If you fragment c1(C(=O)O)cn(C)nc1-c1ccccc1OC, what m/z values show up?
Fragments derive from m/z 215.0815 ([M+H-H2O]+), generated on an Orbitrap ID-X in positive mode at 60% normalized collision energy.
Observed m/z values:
DOMINANT [above 30% of base peak]: 91.054 [C7H7+], 129.044, 143.060 [C9H7N2+], 171.055 [C10H7N2O+], 172.063 [C10H8N2O+], 199.050 [C11H7N2O2+], 200.058 [C11H8N2O2+]. INTERMEDIATE [5-30%]: 42.034, 103.041, 115.054, 117.057, 144.068 [C9H8N2+].
